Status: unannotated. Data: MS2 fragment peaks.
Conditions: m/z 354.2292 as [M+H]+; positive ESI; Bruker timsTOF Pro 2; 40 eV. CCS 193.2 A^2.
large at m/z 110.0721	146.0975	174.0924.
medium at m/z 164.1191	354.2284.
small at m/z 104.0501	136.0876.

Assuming [M+H]+, what neutral mass results? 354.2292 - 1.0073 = 353.2219 Da.
23 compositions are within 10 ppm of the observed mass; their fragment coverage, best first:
C20H27N5O +1.0 ppm, 100%
C17H28FN5O2 -2.2 ppm, 100%
C18H32N3O2P -3.7 ppm, 100%
C17H31N5OS -8.5 ppm, 100%
C20H32FNOS +8.7 ppm, 100%
Result: C20H27N5O (+1.0 ppm, RDBE 10). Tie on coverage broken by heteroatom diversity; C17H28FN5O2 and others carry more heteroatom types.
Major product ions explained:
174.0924 C11H12NO+, loss of C9H16N4
164.1191 C9H14N3+, loss of C11H14N2O
146.0975 C10H12N+, loss of C10H16N4O
110.0721 C5H8N3+, loss of C15H20N2O
104.0501 C7H6N+, loss of C13H22N4O
The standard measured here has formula C20H27N5O and structure Cn1ccnc1N1CCC(NC(=O)c2cccc(N3CCCC3)c2)CC1.
